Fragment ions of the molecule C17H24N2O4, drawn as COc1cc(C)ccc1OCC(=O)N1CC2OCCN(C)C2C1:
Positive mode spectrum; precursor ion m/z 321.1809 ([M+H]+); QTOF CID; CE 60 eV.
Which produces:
# ABUNDANT (>30%)
112.076 [C6H10NO+] 135.045 [C8H7O2+] 136.052 [C8H8O2+]
# LESS ABUNDANT (5-30%)
68.050 [C4H6N+] 77.038 [C6H5+] 78.046 [C6H6+] 80.050 [C5H6N+] 82.065 [C5H8N+] 91.055 [C7H7+] 108.057 [C7H8O+] 110.060 [C6H8NO+] 123.044 [C7H7O2+]
Ion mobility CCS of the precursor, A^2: 175.8
